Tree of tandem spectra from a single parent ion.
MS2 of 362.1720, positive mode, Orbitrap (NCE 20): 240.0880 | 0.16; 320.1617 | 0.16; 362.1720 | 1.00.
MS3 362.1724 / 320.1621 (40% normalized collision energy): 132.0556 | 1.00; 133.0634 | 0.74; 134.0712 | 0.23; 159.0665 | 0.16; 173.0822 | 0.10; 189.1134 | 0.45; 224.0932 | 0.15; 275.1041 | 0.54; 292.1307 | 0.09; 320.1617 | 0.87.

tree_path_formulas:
C19H20N7O+, minus C2H2O gives C17H18N7+
1. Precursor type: [M+H]+
2. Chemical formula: C19H19N7O
3. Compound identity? 1-(1H-1,3-BENZODIAZOL-2-YL)-4-(1-ETHYL-1H-PYRAZOL-4-YL)-3-METHYL-1H,4H,5H,6H,7H-PYRAZOLO[3,4-B]PYRIDIN-6-ONE
4. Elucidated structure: CCn1cc(C2CC(=O)Nc3c2c(C)nn3-c2nc3ccccc3[nH]2)cn1
